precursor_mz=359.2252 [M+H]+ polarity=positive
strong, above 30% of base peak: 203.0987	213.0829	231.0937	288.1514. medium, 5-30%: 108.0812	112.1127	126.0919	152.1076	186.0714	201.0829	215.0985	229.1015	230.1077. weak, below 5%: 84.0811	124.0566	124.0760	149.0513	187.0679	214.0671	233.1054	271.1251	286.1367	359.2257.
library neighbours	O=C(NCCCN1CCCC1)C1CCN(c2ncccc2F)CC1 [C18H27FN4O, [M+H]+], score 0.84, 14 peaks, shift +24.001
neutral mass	358.2169
candidate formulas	C20H27FN4O (+2.9 ppm), C12H31FN6O3S (+4.7 ppm), C19H31FO5 (+6.6 ppm), C17H33F3O2S (+7.2 ppm); 33 CHNOPSFCl formulas within 10 ppm
formula	C20H27FN4O
precursor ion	C20H28FN4O+
fragments	288.1514 C16H19FN3O+; 231.0937 C13H12FN2O+; 213.0829 C13H10FN2+
name	1-(2-cyano-4-fluorophenyl)-N-[3-(pyrrolidin-1-yl)propyl]piperidine-4-carboxamide
smiles	N#Cc1cc(F)ccc1N1CCC(C(=O)NCCCN2CCCC2)CC1
instrument	Bruker timsTOF Pro 2
collision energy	40 eV
ccs	185.1
